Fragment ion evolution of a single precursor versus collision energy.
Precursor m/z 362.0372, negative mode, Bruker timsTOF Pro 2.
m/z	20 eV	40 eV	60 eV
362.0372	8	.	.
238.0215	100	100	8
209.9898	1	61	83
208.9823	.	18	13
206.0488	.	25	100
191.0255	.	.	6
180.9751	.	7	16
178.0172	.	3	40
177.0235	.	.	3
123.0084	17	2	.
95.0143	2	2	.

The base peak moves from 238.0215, C10H9ClN3S-, at the lowest energy to 206.0488, C10H9ClN3-, at the highest.
- What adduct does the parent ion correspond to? [M-H]-
- Which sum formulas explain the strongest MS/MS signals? 238.0215 C10H9ClN3S-; 209.9898 C8H5ClN3S-; 206.0488 C10H9ClN3-; 178.0172 C8H5ClN3-; 123.0084 C6H3O3-
- Which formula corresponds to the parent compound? C16H14ClN3O3S
- Best-matching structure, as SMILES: o1cc(O)c(=O)cc1CSc1nnc(-c2ccc(Cl)cc2)n1CC
